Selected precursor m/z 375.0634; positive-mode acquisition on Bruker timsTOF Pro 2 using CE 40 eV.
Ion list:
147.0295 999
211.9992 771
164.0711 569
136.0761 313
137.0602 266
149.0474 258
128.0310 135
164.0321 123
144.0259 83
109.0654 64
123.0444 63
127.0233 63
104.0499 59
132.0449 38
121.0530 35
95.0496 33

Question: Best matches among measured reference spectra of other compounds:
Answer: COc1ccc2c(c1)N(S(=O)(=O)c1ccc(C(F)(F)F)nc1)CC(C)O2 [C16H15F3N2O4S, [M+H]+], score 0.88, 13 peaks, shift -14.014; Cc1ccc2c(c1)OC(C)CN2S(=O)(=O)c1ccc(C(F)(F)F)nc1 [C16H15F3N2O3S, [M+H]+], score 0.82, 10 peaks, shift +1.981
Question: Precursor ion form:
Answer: [M+H]+
Question: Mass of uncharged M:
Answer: 374.0548
Question: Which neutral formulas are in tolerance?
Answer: C17H15Cl2F3N2 (-0.8 ppm), C15H13F3N2O4S (+3.5 ppm), C21H14N2OS2 (+3.7 ppm); 187 CHNOPSFCl formulas within 10 ppm
Question: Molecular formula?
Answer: C15H13F3N2O4S
Question: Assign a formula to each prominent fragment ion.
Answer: 211.9992 C6H5F3NO2S+; 164.0711 C9H10NO2+; 149.0474 C8H7NO2+; 137.0602 C8H9O2+; 136.0761 C8H10NO+
Question: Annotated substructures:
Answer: methoxy; aniline nitrogen; sulfonamide; benzene ring; pyridine; trifluoromethyl
Question: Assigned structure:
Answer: c1cc(C(F)(F)F)ncc1S(=O)(=O)N1CCOc2ccc(OC)cc21
